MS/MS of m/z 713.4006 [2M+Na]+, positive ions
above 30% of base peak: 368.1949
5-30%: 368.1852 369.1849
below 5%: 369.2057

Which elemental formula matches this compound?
C19H27N3O3
Annotate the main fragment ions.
368.1949 C19H27N3NaO3+
Which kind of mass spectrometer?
Bruker timsTOF Pro 2
Which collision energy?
60 eV
Collision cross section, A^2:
268.4
